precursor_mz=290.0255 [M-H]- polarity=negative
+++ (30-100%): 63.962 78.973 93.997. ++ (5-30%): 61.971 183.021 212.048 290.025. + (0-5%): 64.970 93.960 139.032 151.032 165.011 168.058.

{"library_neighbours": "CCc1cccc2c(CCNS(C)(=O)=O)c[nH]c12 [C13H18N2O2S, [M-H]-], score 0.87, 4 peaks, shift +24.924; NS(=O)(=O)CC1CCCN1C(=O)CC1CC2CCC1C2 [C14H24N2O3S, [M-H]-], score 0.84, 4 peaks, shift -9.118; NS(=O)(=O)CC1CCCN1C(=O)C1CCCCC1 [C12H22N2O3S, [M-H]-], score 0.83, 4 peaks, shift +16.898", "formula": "C11H14ClNO4S", "precursor_ion": "C11H13ClNO4S-", "smiles": "O=S(C)(=O)NCC(Cc1ccc(Cl)cc1)C(=O)O", "instrument": "Orbitrap ID-X, MSn scans merged into one pseudo-MS2", "collision_energy": "NCE 20/30/40/60 merged"}
